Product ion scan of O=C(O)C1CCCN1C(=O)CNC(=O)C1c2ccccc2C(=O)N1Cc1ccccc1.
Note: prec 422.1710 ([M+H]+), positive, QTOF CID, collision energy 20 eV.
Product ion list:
strong (>30%): 116.0711 [C5H10NO2+] 422.1709 [C23H24N3O5+]
medium (5-30%): 70.0654 [C4H8N+] 91.0544 [C7H7+] 173.0924 [C7H13N2O3+] 222.0918 [C15H12NO+] 279.1132 [C17H15N2O2+] 307.1080 [C18H15N2O3+]
weak (<5%): 206.1182 250.0863 [C16H12NO2+]
